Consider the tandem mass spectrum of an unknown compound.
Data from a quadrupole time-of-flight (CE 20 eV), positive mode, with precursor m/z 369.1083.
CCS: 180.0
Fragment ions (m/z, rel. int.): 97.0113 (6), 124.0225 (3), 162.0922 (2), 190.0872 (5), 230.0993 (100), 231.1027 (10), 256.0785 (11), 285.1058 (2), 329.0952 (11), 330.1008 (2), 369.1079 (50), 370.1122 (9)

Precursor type [M+H]+; M(neutral) = 369.1083 - 1.0073 = 368.1010 Da.
Of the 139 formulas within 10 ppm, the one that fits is C17H18F2N2O3S (+1.1 ppm, RDBE 9).
Going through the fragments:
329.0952 C17H17N2O3S+, loss of F2H2
256.0785 C12H12F2NO3+, loss of C5H7NS
Assign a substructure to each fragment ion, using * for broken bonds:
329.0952 *C(*)Oc1cccc(C2CN(C(=O)NCc3ccsc3)CCO2)c1
256.0785 *C(=O)N1CCOC(c2cccc(OC(F)F)c2)C1
Note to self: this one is O=C(NCc1ccsc1)N1CCOC(c2cccc(OC(F)F)c2)C1, C17H18F2N2O3S.
